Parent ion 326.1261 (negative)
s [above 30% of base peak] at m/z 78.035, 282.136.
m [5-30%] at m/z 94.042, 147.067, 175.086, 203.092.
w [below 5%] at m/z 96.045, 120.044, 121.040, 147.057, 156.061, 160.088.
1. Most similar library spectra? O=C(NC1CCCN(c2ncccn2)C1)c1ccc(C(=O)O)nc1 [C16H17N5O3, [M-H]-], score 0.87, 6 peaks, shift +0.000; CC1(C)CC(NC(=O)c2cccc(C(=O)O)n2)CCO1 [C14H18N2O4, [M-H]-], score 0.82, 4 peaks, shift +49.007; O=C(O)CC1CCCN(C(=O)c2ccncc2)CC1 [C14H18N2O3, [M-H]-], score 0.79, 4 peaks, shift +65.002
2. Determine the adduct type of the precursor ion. [M-H]-
3. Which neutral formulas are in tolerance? C16H17N5O3 (+0.7 ppm), C10H23Cl2N7O (-2.3 ppm), C11H23FN3O5P (-7.8 ppm); 41 CHNOPSFCl formulas within 10 ppm
4. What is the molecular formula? C16H17N5O3
5. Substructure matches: carboxylic acid, amide, pyridine, piperidine, pyrimidine
6. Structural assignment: O=C(NC1CCN(c2ncccn2)CC1)c1ccc(C(=O)O)nc1
7. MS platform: Bruker timsTOF Pro 2
8. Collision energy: 40 eV
9. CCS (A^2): 192.6
